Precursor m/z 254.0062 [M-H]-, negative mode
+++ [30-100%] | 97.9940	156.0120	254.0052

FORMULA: C9H9N3O2S2
FRAGMENTS: 156.0120 C6H6NO2S-; 97.9940 C3H2N2S-
CLASS: Benzene and substituted derivatives / Benzenesulfonamides
GROUPS: aniline nitrogen, sulfonamide, benzene ring, thiazole
NAME: sulfathiazole
SMILES: Nc1ccc(S(=O)(=O)Nc2nccs2)cc1
INSTRUMENT: Orbitrap ID-X
COLLISION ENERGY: NCE 20
